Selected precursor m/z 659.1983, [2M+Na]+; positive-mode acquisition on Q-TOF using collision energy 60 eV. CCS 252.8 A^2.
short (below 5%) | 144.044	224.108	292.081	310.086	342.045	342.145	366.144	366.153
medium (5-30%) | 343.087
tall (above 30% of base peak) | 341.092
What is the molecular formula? C16H18N2O3S.
